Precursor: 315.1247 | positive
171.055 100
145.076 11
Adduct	[M+H]+
Formula	C19H14N4O
Fragments	171.055 C10H7N2O+, 145.076 C9H9N2+
Rdbe	15
Class	Organoheterocyclic compounds / Quinolines and derivatives
Smiles	O=C(Nc1ccc2ncccc2c1)Nc1ccc2ncccc2c1
Name	1,3-Di-6-quinolylurea
Instrument	Orbitrap ID-X
Collision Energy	60% (normalized)
